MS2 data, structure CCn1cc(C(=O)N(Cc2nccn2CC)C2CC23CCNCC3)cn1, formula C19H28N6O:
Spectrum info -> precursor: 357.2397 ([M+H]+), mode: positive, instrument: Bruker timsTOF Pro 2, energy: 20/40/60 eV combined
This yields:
{"mz": [357.240,109.077,123.056,95.025,81.045,261.171,248.151],
 "intensity": [100,83,80,54,18,14,4],
 "label": ["C19H29N6O+","C6H9N2+","C6H7N2O+","C4H3N2O+","C4H5N2+","C14H21N4O+","C12H18N5O+"]}
